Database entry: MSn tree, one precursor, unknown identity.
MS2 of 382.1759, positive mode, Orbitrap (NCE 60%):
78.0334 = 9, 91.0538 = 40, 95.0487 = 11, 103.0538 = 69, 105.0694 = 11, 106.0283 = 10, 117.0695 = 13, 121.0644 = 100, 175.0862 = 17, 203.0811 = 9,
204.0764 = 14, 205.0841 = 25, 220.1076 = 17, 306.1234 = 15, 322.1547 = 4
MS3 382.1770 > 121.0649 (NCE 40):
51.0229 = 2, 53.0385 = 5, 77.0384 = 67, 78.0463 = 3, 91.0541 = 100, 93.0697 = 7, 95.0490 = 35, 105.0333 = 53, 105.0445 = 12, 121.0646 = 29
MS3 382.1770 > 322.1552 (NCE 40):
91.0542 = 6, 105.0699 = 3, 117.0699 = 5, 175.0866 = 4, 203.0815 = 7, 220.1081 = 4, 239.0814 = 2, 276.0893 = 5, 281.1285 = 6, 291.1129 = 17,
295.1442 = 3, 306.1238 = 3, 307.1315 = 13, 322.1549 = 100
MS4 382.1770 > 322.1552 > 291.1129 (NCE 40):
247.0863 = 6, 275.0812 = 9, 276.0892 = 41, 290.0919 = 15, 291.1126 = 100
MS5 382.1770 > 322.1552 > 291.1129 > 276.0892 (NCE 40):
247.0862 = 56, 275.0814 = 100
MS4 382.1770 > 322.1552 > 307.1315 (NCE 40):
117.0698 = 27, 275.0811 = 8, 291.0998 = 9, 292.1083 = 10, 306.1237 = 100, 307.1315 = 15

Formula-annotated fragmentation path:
C21H24N3O4+ -(C13H15N3O3)-> C8H9O+
C21H24N3O4+ -(C2H4O2)-> C19H20N3O2+ -(CH5N)-> C18H15N2O2+ -(CH3)-> C17H12N2O2+
C21H24N3O4+ -(C2H4O2)-> C19H20N3O2+ -(CH3)-> C18H17N3O2+
Adduct	[M+H]+
Formula	C21H23N3O4
Smiles	COC(=O)C(Cc1ccccc1)NC(=O)c1cc(C(C)C)nc2onc(C)c12
Name	EiM08-20111
